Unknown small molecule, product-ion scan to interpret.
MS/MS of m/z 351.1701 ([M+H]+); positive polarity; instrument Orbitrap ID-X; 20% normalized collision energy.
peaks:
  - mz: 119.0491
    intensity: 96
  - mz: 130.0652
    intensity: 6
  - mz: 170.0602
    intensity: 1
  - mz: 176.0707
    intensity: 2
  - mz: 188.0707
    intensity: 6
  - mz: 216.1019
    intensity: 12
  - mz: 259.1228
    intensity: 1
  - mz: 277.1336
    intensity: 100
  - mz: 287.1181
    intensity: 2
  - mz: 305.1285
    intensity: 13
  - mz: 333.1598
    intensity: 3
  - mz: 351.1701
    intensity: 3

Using [M+H]+, the arithmetic 351.1701 - 1.0073 gives 350.1628 Da for M.
The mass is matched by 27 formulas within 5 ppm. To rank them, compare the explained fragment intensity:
C21H22N2O3 -0.6 ppm, 99%
C15H23N6O2P +2.3 ppm, 99%
C14H19FN8O2 +3.8 ppm, 99%
C16H23ClN6O +1.8 ppm, 98%
C12H24FN6O3P -0.9 ppm, 97%
Rather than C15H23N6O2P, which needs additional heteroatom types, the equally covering C21H22N2O3 is selected (-0.6 ppm, RDBE 12).
Fragment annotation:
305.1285 C19H17N2O2+, loss of ethanol (C2H6O)
277.1336 C18H17N2O+, loss of C3H6O2
216.1019 C13H14NO2+, loss of C8H9NO
130.0652 C9H8N+, loss of C12H15NO3; indolylmethyl (quinolinium)
119.0491 C8H7O+, loss of C13H16N2O2
Possible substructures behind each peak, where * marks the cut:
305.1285 *C(=O)C(Cc1c[nH]c2ccccc12)NC(=O)c1ccc(C)cc1
277.1336 *C(Cc1c[nH]c2ccccc12)NC(=O)c1ccc(C)cc1
216.1019 *C(Cc1c[nH]c2ccccc12)C(=O)OCC
130.0652 *Cc1c[nH]c2ccccc12
Result: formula C21H22N2O3, SMILES CCOC(=O)C(Cc1c[nH]c2ccccc12)NC(=O)c1ccc(C)cc1
Because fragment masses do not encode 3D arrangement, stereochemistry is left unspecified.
